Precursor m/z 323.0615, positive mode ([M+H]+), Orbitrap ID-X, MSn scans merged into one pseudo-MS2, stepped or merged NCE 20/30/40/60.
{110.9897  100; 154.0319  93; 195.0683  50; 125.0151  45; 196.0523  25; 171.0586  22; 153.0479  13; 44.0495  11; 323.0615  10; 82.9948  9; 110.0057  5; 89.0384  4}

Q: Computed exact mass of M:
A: 322.0543
Q: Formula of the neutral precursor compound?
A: C15H15ClN2O2S
Q: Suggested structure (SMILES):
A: c1ccc(C(=O)NCCNC(=O)Cc2ccc(Cl)cc2)s1
